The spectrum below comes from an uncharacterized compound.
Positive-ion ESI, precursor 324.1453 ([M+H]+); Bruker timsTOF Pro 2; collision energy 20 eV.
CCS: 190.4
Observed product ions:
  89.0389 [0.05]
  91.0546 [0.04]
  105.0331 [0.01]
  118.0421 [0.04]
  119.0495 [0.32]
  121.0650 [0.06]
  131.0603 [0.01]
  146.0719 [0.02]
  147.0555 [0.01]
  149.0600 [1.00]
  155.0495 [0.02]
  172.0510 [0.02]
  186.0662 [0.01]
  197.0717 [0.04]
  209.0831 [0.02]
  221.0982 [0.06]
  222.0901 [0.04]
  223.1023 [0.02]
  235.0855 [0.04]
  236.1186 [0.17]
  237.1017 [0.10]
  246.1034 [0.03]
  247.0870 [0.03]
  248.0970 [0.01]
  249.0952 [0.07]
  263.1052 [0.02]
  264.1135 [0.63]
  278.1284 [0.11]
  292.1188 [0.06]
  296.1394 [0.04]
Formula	C17H17N5O2
Groups	amide, methoxy, benzene ring
Smiles	COCc1cccc(C(=O)Nc2ccc(C)c(-n3cnnn3)c2)c1
Name	3-(methoxymethyl)-N-[4-methyl-3-(1H-1,2,3,4-tetrazol-1-yl)phenyl]benzamide
